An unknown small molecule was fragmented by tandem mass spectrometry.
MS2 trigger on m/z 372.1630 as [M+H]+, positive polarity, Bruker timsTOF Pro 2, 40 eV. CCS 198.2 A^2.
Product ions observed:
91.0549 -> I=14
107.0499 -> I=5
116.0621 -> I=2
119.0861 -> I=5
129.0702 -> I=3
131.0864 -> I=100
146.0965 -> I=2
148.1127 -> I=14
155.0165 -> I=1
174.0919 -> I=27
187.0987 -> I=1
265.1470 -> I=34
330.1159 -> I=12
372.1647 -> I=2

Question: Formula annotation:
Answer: C21H25NO3S
Question: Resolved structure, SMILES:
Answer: CC1Cc2ccccc2CN1C(=O)Cc1ccc(S(=O)(=O)C(C)C)cc1
